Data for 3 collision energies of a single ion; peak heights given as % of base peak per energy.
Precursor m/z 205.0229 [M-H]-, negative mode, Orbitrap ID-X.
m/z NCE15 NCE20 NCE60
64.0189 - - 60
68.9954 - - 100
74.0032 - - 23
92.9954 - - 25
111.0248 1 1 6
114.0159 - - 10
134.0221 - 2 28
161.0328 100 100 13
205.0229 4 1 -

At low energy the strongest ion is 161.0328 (C6H4F3N2-), but at high energy 68.9954 (CF3-) outgrows it.
1. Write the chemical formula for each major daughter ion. 161.0328 C6H4F3N2-, 74.0032 C5N-, 68.9954 CF3-
2. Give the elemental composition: C7H5F3N2O2
3. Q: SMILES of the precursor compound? c1(C(=O)O)c(C(F)(F)F)ccnc1N
4. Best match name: 2-AMINO-4-(TRIFLUOROMETHYL)NICOTINIC ACID
